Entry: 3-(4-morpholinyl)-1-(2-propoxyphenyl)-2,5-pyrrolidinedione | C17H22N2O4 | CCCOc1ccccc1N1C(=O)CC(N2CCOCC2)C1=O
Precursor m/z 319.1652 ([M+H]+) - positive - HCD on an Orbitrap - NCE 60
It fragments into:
42.034 [0.08] [C2H4N+] 55.018 [0.07] [C3H3O+] 67.054 [0.15] [C5H7+] 68.049 [0.06] [C4H6N+] 70.065 [0.28] [C4H8N+] 73.028 [0.07] 80.049 [0.06] [C5H6N+] 82.065 [0.10] [C5H8N+] 84.080 [0.11] [C5H10N+] 94.065 [0.67] [C6H8N+] 96.044 [0.11] [C5H6NO+] 98.060 [0.19] [C5H8NO+] 108.044 [0.08] [C6H6NO+] 110.060 [0.16] [C6H8NO+] 112.075 [0.15] [C6H10NO+] 114.091 [0.90] [C6H12NO+] 122.060 [0.06] [C7H8NO+] 136.039 [0.86] [C7H6NO2+] 140.070 [1.00] [C7H10NO2+]
